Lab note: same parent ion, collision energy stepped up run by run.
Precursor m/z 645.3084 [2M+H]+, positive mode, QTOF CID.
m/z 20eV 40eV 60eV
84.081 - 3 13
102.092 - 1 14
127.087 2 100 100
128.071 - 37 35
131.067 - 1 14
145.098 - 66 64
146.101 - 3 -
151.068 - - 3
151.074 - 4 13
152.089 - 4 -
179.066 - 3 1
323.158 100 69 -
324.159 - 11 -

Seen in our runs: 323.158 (C14H22F3N2O3+) tops the low-energy scan, 127.087 (C6H11N2O+) tops the high-energy scan.
Base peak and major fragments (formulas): 323.158 C14H22F3N2O3+, 151.074 C9H11O2+, 145.098 C6H13N2O2+, 131.067 C7H9F2+, 128.071 C6H10NO2+, 127.087 C6H11N2O+, 102.092 C5H12NO+, 84.081 C5H10N+. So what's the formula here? C14H21F3N2O3. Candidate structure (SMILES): NC(=O)N1CCCC1COC(=O)C1CCCC(C(F)(F)F)C1.
